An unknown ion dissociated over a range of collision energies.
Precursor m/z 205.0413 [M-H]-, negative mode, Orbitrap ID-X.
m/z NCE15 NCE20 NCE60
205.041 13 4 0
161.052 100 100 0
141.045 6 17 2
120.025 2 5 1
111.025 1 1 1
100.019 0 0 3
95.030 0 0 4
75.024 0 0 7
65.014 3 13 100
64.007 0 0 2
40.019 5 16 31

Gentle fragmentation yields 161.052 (C9H6FN2-) as the main ion, while stronger fragmentation makes 65.014 (C3HN2-) the main ion.
Q: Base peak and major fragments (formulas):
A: 161.052 C9H6FN2-, 141.045 C9H5N2-, 65.014 C3HN2-
Q: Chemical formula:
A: C10H7FN2O2
Q: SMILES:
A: O=C(O)c1cc(-c2ccccc2F)n[nH]1
